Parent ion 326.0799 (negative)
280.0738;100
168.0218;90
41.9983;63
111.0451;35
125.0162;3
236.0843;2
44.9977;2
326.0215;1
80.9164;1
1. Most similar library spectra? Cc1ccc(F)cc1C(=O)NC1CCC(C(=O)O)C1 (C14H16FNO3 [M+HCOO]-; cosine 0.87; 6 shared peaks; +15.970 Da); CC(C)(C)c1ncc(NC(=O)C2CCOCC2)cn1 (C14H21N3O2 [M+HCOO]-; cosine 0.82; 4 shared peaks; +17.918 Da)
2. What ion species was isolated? [M+HCOO]-
3. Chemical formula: C14H16ClNO3
4. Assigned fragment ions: 280.0738 C14H15ClNO3-; 168.0218 C8H7ClNO-; 125.0162 C7H6Cl-; 111.0451 C6H7O2-; 41.9983 CNO-
5. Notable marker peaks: 41.9983 = cyanate
6. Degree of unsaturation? 7
7. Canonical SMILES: Cc1ccc(C(=O)NC2CCC(C(=O)O)C2)cc1Cl
8. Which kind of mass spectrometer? Orbitrap ID-X, MSn scans merged into one pseudo-MS2
9. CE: NCE 15/20/40/60 merged
